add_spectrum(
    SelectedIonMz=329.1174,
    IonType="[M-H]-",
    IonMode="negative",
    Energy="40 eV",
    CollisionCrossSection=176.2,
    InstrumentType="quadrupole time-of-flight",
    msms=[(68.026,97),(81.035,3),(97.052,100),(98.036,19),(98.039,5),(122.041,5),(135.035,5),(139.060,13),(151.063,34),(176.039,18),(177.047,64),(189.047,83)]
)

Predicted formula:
C15H15FN6O2
Formula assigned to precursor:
C15H14FN6O2-
Fragmentation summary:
189.047 C10H6FN2O-, 177.047 C9H6FN2O-, 151.063 C6H7N4O-, 139.060 C5H7N4O-, 135.035 C7H4FN2-, 97.052 C3H5N4-, 68.026 C2H2N3-
Identify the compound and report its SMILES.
O=C(CCCc1nc(-c2ccc(F)cc2)no1)NCc1c[nH]nn1
What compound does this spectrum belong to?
4-[3-(4-fluorophenyl)-1,2,4-oxadiazol-5-yl]-N-[(1H-1,2,3-triazol-4-yl)methyl]butanamide
